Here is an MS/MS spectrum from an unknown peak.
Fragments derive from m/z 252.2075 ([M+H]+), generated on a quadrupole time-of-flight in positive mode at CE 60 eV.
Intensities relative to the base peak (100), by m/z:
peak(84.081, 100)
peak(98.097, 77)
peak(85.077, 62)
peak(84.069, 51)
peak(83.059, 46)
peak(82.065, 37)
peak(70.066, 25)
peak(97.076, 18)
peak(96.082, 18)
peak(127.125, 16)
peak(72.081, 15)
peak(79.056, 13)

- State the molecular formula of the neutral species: C14H25N3O
- Deduced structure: C1CN(C2CC2)CCN1C(=O)NCC1(CC)CC1
